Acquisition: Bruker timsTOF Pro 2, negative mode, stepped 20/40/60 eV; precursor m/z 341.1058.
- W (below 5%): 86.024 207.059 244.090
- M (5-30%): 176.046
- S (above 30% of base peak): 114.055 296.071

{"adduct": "[M-H]-", "candidate_formulas": "C17H15FN4O3 (+0.8 ppm), C9H20ClFN8OS (-6.6 ppm), C12H21F2N2O5P (-7.4 ppm), C13H21ClF2N2O4 (-7.9 ppm); 79 CHNOPSFCl formulas within 10 ppm", "formula": "C17H15FN4O3", "precursor_ion": "C17H14FN4O3-", "smiles": "N#Cc1cn(C2CC2)c(=O)n(CCC(=O)Nc2cccc(F)c2)c1=O"}
